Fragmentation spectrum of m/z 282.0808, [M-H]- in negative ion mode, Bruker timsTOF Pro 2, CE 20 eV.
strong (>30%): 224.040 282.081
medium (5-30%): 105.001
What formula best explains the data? C13H17NO4S
What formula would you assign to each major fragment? 224.040 C10H10NO3S-, 105.001 C3H5O2S-
Annotated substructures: alcohol, sulfonamide, benzene ring
Propose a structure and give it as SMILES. O=S(=O)(NC1c2ccccc2OCC1CO)C1CC1
